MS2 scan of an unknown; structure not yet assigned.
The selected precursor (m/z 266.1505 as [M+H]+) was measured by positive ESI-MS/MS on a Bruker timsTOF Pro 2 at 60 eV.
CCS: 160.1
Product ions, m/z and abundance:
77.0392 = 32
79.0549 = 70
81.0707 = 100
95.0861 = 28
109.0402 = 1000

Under [M+H]+, neutral M equals 266.1505 - 1.0073 = 265.1432 Da.
formula_candidates=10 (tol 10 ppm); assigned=C13H19N3O3; error=+2.2 ppm; rdbe=6
Main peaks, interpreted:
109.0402 C5H5N2O+, loss of C8H15NO2
81.0707 C6H9+, loss of C7H11N3O3
79.0549 C6H7+, loss of C7H13N3O3
77.0392 C6H5+, loss of C7H15N3O3
Correct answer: Cc1cc(C(=O)NC2(CC(=O)O)CCCCC2)n[nH]1 with formula C13H19N3O3
